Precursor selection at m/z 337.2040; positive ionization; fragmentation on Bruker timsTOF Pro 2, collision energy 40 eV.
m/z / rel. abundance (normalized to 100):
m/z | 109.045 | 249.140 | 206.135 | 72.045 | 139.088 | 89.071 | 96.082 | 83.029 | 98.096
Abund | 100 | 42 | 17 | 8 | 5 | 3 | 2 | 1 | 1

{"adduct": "[M+H]+", "neutral_mass": "336.1962", "formula": "C17H25FN4O2", "precursor_ion": "C17H26FN4O2+", "groups": "amide; tertiary amine; urea; benzene ring; piperidine; aryl fluoride", "smiles": "NC(=O)CCNC(=O)NCC1CCN(Cc2ccccc2F)CC1"}
